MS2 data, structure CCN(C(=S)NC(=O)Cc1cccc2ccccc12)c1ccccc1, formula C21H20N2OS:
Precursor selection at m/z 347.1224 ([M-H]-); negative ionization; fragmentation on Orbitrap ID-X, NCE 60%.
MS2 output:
strong (>30%): 57.9751 [CNS-]
medium (5-30%): 92.0499 [C6H6N-] 118.0655 [C8H8N-] 120.0812 [C8H10N-]
weak (<5%): 109.0109 141.0704 [C11H9-]
